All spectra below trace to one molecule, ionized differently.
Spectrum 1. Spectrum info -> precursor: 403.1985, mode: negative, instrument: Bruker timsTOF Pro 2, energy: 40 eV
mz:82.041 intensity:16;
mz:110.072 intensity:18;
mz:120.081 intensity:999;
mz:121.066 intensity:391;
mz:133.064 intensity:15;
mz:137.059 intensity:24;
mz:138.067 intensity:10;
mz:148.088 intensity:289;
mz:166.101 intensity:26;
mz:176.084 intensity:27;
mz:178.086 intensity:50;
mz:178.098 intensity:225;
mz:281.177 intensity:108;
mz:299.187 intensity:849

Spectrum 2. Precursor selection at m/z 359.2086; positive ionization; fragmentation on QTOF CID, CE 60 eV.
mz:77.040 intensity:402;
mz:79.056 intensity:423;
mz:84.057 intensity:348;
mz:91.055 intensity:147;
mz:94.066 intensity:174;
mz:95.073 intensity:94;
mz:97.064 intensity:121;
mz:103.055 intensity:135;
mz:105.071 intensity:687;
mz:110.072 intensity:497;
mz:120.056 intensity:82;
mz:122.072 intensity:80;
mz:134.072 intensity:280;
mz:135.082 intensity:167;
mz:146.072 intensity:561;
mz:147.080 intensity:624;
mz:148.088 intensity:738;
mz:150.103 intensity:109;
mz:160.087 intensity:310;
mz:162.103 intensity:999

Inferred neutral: 358.2003 from 403.1985 as [M+HCOO]-, 358.2013 from 359.2086 as [M+H]+
Question: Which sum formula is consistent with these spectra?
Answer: C19H26N4O3
Question: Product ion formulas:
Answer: from the [M+H]+ precursor, 162.103 C9H12N3+, 148.088 C8H10N3+, 147.080 C10H11O+, 146.072 C8H8N3+, 105.071 C8H9+
Question: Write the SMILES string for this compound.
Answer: O(CC(=O)NCC1CC(c2nncn2C)CC1O)c1cc(C)cc(C)c1
